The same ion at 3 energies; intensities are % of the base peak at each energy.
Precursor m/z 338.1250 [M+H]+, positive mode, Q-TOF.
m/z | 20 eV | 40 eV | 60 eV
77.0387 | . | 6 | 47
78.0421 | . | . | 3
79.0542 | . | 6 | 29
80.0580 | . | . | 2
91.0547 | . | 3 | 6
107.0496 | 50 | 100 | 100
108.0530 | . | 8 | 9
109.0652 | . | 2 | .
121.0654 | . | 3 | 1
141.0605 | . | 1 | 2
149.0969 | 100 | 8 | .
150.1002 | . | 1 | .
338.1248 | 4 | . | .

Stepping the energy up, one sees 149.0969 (C10H13O+) lose its lead to 107.0496 (C7H7O+).
What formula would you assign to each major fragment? 149.0969 C10H13O+; 107.0496 C7H7O+; 79.0542 C6H7+; 77.0387 C6H5+. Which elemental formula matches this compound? C17H23NO2S2. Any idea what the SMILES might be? CC(C)Oc1ccccc1CS(=O)Cc1csc(C(C)C)n1.
